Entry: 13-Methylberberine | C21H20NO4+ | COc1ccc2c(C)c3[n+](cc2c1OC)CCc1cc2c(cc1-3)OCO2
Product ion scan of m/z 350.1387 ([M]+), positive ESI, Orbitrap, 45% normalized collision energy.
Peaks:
big peaks | 350.1382 [C21H20NO4+],335.1149 [C20H17NO4+],334.1071 [C20H16NO4+],306.1124 [C19H16NO3+]
mid-size peaks | 320.0914 [C19H14NO4+],318.1123 [C20H16NO3+],289.1098 [C19H15NO2+]
small peaks | 305.1046 [C19H15NO3+],292.0968 [C18H14NO3+]
